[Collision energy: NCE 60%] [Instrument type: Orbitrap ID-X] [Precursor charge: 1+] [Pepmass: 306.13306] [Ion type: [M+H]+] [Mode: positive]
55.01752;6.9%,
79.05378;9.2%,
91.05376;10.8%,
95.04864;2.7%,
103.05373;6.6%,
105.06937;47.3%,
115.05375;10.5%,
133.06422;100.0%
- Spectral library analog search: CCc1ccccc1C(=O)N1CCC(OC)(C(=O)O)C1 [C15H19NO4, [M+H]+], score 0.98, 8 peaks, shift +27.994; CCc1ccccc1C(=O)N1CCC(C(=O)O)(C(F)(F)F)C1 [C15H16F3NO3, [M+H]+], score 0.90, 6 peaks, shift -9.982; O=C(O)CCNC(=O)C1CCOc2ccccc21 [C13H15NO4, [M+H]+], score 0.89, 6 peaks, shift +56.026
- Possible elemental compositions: C16H19NO5 (-1.8 ppm), C12H15F4N5 (-1.9 ppm), C17H20FNOS (+2.7 ppm), C7H18F3N7OS (+4.0 ppm); 15 CHNOPSFCl formulas within 5 ppm
- Formula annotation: C16H19NO5
- Which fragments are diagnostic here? 91.05376 = benzyl/tropylium
- Unsaturation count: 8
- What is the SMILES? C1Cc2ccccc2C(C(=O)N2CCOCC2CC(=O)O)O1
